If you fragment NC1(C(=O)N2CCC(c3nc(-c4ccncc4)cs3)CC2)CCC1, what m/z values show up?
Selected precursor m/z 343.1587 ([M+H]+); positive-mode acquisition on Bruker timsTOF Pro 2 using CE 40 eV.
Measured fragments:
<mz_values>315.128 287.134 274.102 246.106 244.091 243.082 229.080 217.080 215.064 203.064 189.049 163.124 163.034 151.033 122.097 82.066</mz_values>
<intensity_values>30 2 16 100 25 2 18 2 3 9 6 5 9 2 3 4</intensity_values>
<annotation>"C16H19N4OS+" "C15H19N4S+" "C14H16N3OS+" "C13H16N3S+" "C13H14N3S+" "" "C13H13N2S+" "C12H13N2S+" "C12H11N2S+" "C11H11N2S+" "C10H9N2S+" "C10H15N2+" "C8H7N2S+" "" "C8H12N+" "C5H8N+"</annotation>
Collision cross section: 189.4
